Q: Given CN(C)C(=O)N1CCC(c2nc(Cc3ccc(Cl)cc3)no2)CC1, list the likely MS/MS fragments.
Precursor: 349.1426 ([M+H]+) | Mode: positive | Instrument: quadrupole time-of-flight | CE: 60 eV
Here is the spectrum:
72.045 [29], 89.039 [14], 90.046 [3], 99.000 [5]
125.016 [100], 132.069 [16], 158.048 [5]
